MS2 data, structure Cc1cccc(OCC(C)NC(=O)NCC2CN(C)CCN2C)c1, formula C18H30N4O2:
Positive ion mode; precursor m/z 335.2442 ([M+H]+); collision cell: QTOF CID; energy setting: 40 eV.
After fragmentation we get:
MAJOR [>30%]: 170.1293 [C8H16N3O+], 127.1233 [C7H15N2+]. MODERATE [5-30%]: 84.0810 [C5H10N+], 112.0998 [C6H12N2+], 125.1079 [C7H13N2+], 113.0715 [C5H9N2O+], 82.0653 [C5H8N+], 70.0655 [C4H8N+], 96.0809 [C6H10N+], 144.1497 [C7H18N3+]. MINOR [<5%]: 72.0812 [C4H10N+], 97.0760 [C5H9N2+], 121.0655 [C8H9O+].
